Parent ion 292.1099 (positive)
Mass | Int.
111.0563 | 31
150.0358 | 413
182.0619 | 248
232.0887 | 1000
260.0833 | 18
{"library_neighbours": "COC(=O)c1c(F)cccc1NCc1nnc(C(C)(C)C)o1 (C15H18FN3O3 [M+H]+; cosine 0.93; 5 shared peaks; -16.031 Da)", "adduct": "[M+H]+", "formula": "C14H14FN3O3", "fragments": "232.0887 C12H11FN3O+, 182.0619 C9H9FNO2+, 150.0358 C8H5FNO+", "smiles": "COC(=O)c1c(F)cccc1NCc1nnc(C2CC2)o1", "instrument": "Bruker timsTOF Pro 2", "collision_energy": "20 eV", "ccs": "163.5"}
